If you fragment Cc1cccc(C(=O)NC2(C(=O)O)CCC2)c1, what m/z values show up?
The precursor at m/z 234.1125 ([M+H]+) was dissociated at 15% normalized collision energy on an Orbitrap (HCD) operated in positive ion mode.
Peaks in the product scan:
Big peaks (> 30 %) | 119.0489 [C8H7O+]
Mid-size peaks (5–30 %) | 70.0649 [C4H8N+],188.1068 [C12H14NO+],234.1123 [C13H16NO3+]
Small peaks (≤ 5 %) | 216.1018 [C13H14NO2+]
